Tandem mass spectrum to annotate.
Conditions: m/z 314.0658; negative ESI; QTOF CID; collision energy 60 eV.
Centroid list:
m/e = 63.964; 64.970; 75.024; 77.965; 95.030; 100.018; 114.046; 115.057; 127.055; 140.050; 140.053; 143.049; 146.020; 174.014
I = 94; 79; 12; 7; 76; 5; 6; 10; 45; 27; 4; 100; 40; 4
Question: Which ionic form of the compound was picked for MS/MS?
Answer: [M-H]-
Question: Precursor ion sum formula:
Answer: C17H13FNO2S-
Question: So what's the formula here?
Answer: C17H14FNO2S
Question: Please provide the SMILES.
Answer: O=S(=O)(NCc1ccc(F)cc1)c1ccc2ccccc2c1
Question: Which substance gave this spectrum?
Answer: N-[(4-fluorophenyl)methyl]naphthalene-2-sulfonamide
